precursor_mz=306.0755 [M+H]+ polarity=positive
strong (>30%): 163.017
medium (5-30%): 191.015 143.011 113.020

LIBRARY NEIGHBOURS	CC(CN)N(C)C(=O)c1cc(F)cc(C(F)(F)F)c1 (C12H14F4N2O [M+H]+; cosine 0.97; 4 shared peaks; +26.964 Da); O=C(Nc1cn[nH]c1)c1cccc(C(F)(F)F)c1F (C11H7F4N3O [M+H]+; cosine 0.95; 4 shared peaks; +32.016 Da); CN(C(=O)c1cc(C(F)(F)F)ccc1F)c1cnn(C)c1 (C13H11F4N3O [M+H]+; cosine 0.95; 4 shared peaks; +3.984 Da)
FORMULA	C13H11F4NO3
PRECURSOR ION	C13H12F4NO3+
FRAGMENTS	191.015 C10H4FO3+, 143.011 C7H2F3+
SMILES	O=C(O)C1CCN(C(=O)c2cc(F)cc(C(F)(F)F)c2)C1
NAME	1-[3-fluoro-5-(trifluoromethyl)benzoyl]pyrrolidine-3-carboxylic acid
INSTRUMENT	Bruker timsTOF Pro 2
COLLISION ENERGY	60 eV
CCS	162.8
